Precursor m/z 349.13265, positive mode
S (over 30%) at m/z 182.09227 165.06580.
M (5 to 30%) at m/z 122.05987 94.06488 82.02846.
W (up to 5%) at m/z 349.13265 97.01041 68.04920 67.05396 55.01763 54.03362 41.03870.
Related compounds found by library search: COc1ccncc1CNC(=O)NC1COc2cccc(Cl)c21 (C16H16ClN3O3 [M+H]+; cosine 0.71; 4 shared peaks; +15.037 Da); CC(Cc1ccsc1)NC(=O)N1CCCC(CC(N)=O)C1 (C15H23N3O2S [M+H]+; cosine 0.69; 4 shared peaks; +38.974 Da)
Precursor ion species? [M+H]+
Molecular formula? C16H20N4O3S
Major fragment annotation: 182.09227 C8H12N3O2+; 165.06580 C8H9N2O2+; 82.02846 C4H4NO+
What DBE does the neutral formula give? 9
Substructures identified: urea; thiophene; pyrimidine
Putative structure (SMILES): CC(Cc1ccsc1)NC(=O)NCc1cn(C2CC2)c(=O)[nH]c1=O
Which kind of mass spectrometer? Orbitrap ID-X
Energy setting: merged NCE 15/20/60
